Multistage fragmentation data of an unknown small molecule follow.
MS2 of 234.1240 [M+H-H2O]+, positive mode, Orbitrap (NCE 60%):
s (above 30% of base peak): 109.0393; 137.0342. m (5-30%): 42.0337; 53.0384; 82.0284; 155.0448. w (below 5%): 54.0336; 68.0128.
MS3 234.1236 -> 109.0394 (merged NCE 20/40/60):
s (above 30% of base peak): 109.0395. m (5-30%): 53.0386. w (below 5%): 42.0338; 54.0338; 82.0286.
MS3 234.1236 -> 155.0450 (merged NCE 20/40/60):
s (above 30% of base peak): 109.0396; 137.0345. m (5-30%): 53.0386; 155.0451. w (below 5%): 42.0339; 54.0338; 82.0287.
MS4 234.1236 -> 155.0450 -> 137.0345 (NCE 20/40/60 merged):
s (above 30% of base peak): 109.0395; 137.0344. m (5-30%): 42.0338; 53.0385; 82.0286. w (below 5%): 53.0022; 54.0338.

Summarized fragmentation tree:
C12H16N3O2+ -(C7H11NO)-> C5H5N2O+
{"formula": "C12H17N3O3", "smiles": "CC1CCN(C(=O)c2c(C(=O)O)cnn2C)CC1"}
